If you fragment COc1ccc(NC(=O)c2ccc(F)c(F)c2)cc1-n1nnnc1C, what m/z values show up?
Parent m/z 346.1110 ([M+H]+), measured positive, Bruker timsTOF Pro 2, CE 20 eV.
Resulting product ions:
141.015|0.49; 147.056|0.03; 148.064|0.04; 161.072|0.03; 164.059|0.04; 176.082|0.03; 177.091|0.06; 179.082|0.20; 285.072|0.04; 287.087|0.57; 300.095|1.00; 303.091|0.09; 318.105|0.28; 346.112|0.21
